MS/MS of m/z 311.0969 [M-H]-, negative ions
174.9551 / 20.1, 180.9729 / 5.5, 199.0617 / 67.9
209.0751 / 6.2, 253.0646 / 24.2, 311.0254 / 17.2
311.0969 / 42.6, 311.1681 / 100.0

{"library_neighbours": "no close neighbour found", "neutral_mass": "312.1045", "formula": "C16H16N4OS", "fragments": "199.0617 C10H7N4O-", "smiles": "Cc1cc(C(=O)NCc2ccc(-n3ccnc3)nc2)sc1C", "instrument": "Orbitrap ID-X", "collision_energy": "20% (normalized)"}
